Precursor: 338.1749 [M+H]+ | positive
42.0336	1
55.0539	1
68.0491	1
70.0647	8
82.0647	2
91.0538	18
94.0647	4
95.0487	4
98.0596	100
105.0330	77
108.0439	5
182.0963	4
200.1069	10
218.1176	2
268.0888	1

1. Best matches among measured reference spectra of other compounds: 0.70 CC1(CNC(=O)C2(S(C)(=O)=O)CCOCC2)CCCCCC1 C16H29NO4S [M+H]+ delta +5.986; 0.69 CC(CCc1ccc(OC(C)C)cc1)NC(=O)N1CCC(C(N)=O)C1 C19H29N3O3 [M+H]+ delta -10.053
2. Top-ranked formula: C21H23NO3
3. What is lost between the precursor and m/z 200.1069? C8H10O2
4. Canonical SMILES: CN1C(CC(=O)c2ccccc2)CC(O)C1CC(=O)c1ccccc1
5. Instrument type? Orbitrap ID-X
6. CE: NCE 60
